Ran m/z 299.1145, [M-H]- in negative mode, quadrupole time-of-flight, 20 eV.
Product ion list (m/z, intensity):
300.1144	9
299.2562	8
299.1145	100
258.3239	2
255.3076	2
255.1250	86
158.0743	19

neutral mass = 300.1222
precursor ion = C15H15N4O3-
fragments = 255.1250 C14H15N4O-, 158.0743 C9H8N3-
neutral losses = CO2 (carbon dioxide) to 255.1250
formula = C15H16N4O3
rdbe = 10
groups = carboxylic acid, amide, benzene ring, pyrrolidine
smiles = Cc1nnc(-c2ccc(C(=O)N3CCC(C(=O)O)C3)cc2)[nH]1
